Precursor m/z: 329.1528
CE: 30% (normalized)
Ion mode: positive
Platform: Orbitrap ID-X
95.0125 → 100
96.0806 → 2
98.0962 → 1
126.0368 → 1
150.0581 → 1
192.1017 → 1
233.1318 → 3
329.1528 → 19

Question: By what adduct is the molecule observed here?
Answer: [M+H]+
Question: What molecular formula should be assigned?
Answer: C15H24N2O4S
Question: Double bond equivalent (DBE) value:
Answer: 5
Question: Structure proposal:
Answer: CCCCS(=O)(=O)NCC1CCN(C(=O)c2ccoc2)CC1
